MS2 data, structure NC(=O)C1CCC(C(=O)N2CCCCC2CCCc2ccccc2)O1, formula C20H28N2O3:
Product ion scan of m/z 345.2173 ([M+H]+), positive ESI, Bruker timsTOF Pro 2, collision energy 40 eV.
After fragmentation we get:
• 202.1594=100 C14H20N+
• 272.2011=86 C18H26NO+
• 300.1962=39 C19H26NO2+
• 131.0859=33 C10H11+
• 91.0547=31 C7H7+
• 117.0703=30 C9H9+
• 204.1749=23 C14H22N+
• 84.0813=12 C5H10N+
Collision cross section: 183.6
